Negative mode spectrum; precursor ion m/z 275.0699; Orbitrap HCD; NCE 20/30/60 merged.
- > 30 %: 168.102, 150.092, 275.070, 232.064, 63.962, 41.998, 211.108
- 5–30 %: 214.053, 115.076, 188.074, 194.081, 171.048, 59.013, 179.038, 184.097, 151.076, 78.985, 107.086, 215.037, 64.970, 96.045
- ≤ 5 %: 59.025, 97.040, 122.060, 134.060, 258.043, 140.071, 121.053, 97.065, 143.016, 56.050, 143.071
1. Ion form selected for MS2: [M-H]-
2. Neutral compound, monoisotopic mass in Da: 276.0780
3. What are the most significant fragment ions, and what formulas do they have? 232.064 C9H14NO4S-; 168.102 C9H14NO2-; 150.092 C9H12NO-; 63.962 O2S-; 41.998 CNO-
4. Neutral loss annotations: CHNO (isocyanic acid) to 232.064
5. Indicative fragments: 59.013 = acetate or sugar cross-ring ion; 41.998 = cyanate
6. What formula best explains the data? C10H16N2O5S
7. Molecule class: Organoheterocyclic compounds > Biotin and derivatives
8. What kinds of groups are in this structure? carboxylic acid, urea
9. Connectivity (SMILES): O=C(O)CCCCC1C2NC(=O)NC2CS1(=O)=O
10. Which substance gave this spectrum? Biotin sulfone
